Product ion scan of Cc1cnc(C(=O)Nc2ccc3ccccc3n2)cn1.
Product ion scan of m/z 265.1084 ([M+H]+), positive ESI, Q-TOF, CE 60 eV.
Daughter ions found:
66.0347 (12) 75.0237 (7) 77.0399 (7)(C6H5+) 93.0453 (32)(C5H5N2+) 95.0612 (3)(C5H7N2+) 101.0394 (29) 102.0350 (3) 128.0501 (100)(C9H6N+)
